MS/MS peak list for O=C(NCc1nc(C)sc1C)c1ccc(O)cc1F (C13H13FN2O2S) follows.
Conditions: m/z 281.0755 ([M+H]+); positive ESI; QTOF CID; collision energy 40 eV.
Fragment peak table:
big peaks [>30%]: m/z 85.011 126.038 139.020 [C7H4FO2+]
mid-size peaks [5-30%]: m/z 83.029 [C5H4F+] 111.025 [C6H4FO+]
